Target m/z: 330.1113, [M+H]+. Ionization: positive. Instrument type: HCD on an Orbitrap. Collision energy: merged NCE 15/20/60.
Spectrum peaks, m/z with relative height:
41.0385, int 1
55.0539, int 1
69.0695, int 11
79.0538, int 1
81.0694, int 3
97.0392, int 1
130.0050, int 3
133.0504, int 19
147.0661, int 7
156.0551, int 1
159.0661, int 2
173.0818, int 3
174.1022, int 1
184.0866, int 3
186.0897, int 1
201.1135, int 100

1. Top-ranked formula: C16H16ClN5O
2. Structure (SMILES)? N#Cc1nccnc1N1CCC(COc2ccncc2Cl)CC1
